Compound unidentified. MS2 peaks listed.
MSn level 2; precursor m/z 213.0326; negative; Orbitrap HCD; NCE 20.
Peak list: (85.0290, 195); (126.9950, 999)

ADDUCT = [M-H]-
FORMULA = C10H11ClO3
SMILES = CC(C)(Oc1ccc(Cl)cc1)C(=O)O
NAME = clofibric acid
